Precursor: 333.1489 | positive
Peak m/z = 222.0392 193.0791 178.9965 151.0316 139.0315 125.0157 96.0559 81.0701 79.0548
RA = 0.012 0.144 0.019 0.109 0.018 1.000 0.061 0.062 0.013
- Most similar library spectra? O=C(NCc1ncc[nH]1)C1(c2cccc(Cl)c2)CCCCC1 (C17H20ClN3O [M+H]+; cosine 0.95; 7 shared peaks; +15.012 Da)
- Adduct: [M+H]+
- Best-fit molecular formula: C17H21ClN4O
- Assigned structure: CC(NC(=O)C1(c2cccc(Cl)c2)CCCCC1)c1nc[nH]n1
- Name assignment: 1-(3-chlorophenyl)-N-[1-(1H-1,2,4-triazol-3-yl)ethyl]cyclohexane-1-carboxamide
- Instrument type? Bruker timsTOF Pro 2
- Which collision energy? 40 eV
- CCS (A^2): 181.3
